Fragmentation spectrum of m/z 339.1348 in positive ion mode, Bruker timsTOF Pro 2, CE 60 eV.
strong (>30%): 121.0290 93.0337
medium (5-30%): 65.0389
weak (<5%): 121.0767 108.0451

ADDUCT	[M+H]+
FRAGMENTS	121.0767 C7H9N2+, 121.0290 C7H5O2+, 108.0451 C6H6NO+, 93.0337 C6H5O+, 65.0389 C5H5+
FORMULA	C19H18N2O4
RDBE	12
SMILES	C(Oc1ccc(C(=O)Nc2ccc3c(c2)oc(=O)n3C)cc1)C1CC1
